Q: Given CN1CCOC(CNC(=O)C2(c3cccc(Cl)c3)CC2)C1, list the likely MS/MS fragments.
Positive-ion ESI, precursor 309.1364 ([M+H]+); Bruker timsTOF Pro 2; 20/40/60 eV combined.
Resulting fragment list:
+++, >30% at m/z 115.055 [C9H7+], 116.063 [C9H8+], 151.032 [C9H8Cl+], 309.137 [C16H22ClN2O2+].
++, 5-30% at m/z 114.092 [C6H12NO+], 179.027 [C10H8ClO+].
+, <5% at m/z 149.016 [C9H6Cl+].
